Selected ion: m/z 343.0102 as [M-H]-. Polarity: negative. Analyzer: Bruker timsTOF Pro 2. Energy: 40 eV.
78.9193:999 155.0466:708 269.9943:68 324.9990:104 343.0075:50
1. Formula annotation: C13H14BrFN2O3
2. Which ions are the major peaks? 324.9990 C13H11BrFN2O2-, 269.9943 C11H10BrFNO-, 155.0466 C6H7N2O3-, 78.9193 Br-
3. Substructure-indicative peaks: 78.9193 = bromide
4. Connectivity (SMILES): Cc1c(Br)cc(F)cc1C(=O)NC1(C(N)=O)CCOC1
